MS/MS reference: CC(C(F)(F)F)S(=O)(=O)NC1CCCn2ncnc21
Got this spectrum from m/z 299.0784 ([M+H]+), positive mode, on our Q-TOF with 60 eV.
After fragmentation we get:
mass_to_charge = 68.0502, RelativeIntensity = 39, ann = C4H6N+; mass_to_charge = 78.0344, RelativeIntensity = 5; mass_to_charge = 83.0478, RelativeIntensity = 15; mass_to_charge = 84.0434, RelativeIntensity = 6; mass_to_charge = 95.0611, RelativeIntensity = 13; mass_to_charge = 97.0515, RelativeIntensity = 9; mass_to_charge = 109.0517, RelativeIntensity = 48; mass_to_charge = 110.0590, RelativeIntensity = 18; mass_to_charge = 110.0709, RelativeIntensity = 6, ann = C5H8N3+; mass_to_charge = 120.0551, RelativeIntensity = 7, ann = C6H6N3+; mass_to_charge = 122.0717, RelativeIntensity = 100, ann = C6H8N3+; mass_to_charge = 137.0830, RelativeIntensity = 7
CCS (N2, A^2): 154.4
